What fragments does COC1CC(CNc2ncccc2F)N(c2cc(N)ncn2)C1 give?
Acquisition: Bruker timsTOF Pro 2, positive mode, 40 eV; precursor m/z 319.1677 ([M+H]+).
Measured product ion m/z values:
MZ = [82.066,108.057,111.067,114.092,123.067,131.061,135.067,148.088,149.085,151.063,166.086,175.098,177.083,180.114,207.125,275.131]
rel = [3,3,3,3,5,5,33,12,3,11,10,41,21,39,100,4]
annotation = ["C5H8N+","","C4H7N4+","C6H12NO+","C5H7N4+","","","","","C6H7N4O+","C7H10N4O+","C9H11N4+","C10H10FN2+","C9H14N3O+","C10H15N4O+",""]
